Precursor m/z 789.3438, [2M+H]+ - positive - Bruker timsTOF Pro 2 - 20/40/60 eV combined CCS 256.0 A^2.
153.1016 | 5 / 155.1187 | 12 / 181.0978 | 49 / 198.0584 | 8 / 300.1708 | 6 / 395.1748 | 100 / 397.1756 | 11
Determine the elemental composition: C18H26N4O4S. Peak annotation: 395.1748 C18H27N4O4S+; 300.1708 C17H22N3O2+; 198.0584 C9H12NO2S+; 155.1187 C8H15N2O+; 153.1016 C8H13N2O+. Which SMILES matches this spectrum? CNS(=O)(=O)Cc1ccc(CNC(=O)N2CCCC3C(=O)N(C)CC32)cc1.
